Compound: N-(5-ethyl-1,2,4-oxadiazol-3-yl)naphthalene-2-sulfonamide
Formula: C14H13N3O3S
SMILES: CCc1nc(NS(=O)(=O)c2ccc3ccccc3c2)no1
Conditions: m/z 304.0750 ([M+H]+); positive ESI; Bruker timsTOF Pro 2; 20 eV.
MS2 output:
Strong [above 30% of base peak]:
184.088 / 304.075
Medium [5-30%]:
127.055 / 191.017 / 230.038 / 248.050
Weak [below 5%]:
142.066 / 155.061 / 158.060 / 169.077 / 182.072 / 185.072 / 210.066 / 238.098
CCS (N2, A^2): 169.5
